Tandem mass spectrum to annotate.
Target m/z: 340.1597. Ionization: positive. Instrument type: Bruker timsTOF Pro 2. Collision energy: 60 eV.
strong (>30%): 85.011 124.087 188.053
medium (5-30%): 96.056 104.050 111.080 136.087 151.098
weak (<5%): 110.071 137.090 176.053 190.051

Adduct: [M+H]+
Formula: C18H21N5S
Smiles: n1c(-c2ccccc2)sc(CN2CCn3c(CC)nnc3C2)c1C
Name: 5-({3-ethyl-5H,6H,7H,8H-[1,2,4]triazolo[4,3-a]pyrazin-7-yl}methyl)-4-methyl-2-phenyl-1,3-thiazole
